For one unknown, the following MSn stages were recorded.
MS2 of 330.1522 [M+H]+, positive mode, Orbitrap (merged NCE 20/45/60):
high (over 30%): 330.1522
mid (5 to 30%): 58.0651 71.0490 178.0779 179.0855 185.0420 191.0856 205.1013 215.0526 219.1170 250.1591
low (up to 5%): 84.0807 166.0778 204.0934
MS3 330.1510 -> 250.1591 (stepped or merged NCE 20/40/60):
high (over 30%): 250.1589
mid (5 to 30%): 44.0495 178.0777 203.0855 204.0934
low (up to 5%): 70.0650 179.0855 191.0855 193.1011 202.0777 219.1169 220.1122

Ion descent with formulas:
C19H24NO2S+ -(CH4O2S)-> C18H20N+
From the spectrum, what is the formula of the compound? C19H23NO2S. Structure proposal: CN(C)CCCC1c2ccccc2-c2ccccc2CS1(=O)=O.
